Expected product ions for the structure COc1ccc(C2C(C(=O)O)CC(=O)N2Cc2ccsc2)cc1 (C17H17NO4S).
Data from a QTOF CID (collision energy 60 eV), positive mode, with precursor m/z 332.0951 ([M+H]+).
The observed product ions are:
STRONG [>30%]: m/z 97.0107 [C5H5S+]
MEDIUM [5-30%]: m/z 91.0543 [C7H7+]; 121.0654 [C8H9O+]; 144.0448 [C9H6NO+]
WEAK [<5%]: m/z 99.0062 [C4H3O3+]; 115.0543 [C9H7+]; 116.0496 [C8H6N+]; 145.0653 [C10H9O+]
CCS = 174.7
